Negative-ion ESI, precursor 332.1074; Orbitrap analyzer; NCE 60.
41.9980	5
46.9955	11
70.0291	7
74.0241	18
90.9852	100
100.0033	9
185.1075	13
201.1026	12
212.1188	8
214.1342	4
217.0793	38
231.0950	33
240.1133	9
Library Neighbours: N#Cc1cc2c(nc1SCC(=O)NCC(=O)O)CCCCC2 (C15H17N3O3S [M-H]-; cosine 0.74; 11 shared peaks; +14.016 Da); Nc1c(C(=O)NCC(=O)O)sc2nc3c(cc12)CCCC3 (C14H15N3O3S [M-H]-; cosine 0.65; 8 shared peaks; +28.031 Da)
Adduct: [M-H]-
Candidate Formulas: C16H19N3O3S (-0.1 ppm), C10H18F3N3O6 (-0.3 ppm), C10H22Cl2FN5O2 (+3.7 ppm), C9H16FN9O2S (+4.5 ppm); 33 CHNOPSFCl formulas within 5 ppm
Formula: C16H19N3O3S
Smiles: CCC1CCc2nc(SCC(=O)NCC(=O)O)c(C#N)cc2C1
